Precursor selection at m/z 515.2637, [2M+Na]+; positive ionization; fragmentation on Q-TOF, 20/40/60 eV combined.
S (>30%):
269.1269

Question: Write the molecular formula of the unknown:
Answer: C14H18N2O2
Question: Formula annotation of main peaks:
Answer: 269.1269 C14H18N2NaO2+
